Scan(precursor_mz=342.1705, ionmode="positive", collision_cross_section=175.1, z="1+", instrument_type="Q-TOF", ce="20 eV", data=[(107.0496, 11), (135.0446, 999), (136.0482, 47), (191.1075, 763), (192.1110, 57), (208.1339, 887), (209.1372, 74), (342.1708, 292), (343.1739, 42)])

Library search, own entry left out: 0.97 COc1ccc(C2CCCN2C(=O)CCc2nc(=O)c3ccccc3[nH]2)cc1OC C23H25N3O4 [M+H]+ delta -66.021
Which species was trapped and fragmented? [M+H]+
Determine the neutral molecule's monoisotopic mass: 341.1627
Which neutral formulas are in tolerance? C13H23N7O2S (-0.5 ppm), C20H23NO4 (+1.5 ppm), C18H28FNS2 (-4.4 ppm), C13H28NO7P (+8.5 ppm), C15H21F2N5O2 (-9.1 ppm); 41 CHNOPSFCl formulas within 10 ppm
Formula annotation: C20H23NO4
What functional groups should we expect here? amide; phenol; methoxy; benzene ring
Putative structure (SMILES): c1(CC2CN(C(=O)c3cc(C)ccc3O)C2)cc(OC)cc(OC)c1
